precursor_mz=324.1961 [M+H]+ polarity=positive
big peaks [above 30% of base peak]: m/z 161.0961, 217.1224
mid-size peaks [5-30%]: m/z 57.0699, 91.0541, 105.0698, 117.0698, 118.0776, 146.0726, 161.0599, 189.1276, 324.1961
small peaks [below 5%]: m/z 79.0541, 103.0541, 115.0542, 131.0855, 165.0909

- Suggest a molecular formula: C21H25NO2
- Formula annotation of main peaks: 217.1224 C14H17O2+; 161.0961 C11H13O+; 146.0726 C10H10O+; 105.0698 C8H9+; 57.0699 C4H9+
- Calculate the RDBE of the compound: 10
- Give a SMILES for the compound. Cc1ccccc1NC(=O)CCC(=O)c1ccc(C(C)(C)C)cc1
- Instrument: Orbitrap ID-X, MSn scans merged into one pseudo-MS2
- Energy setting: NCE 15/20/40/45/60 merged
